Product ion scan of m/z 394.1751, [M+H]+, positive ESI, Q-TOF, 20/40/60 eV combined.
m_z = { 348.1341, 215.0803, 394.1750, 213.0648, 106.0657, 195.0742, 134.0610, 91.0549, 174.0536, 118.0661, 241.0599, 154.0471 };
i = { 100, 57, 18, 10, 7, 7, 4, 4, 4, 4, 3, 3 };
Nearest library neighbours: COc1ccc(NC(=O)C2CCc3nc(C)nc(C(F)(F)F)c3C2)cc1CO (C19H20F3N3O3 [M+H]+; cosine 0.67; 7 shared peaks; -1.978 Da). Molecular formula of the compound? C20H22F3N3O2. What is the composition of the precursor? C20H23F3N3O2+. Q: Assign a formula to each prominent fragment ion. 348.1341 C18H17F3N3O+; 241.0599 C11H8F3N2O+; 174.0536 C8H7F3N+. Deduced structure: CCOCc1cccc(NC(=O)C2CCc3nc(C)nc(C(F)(F)F)c3C2)c1.
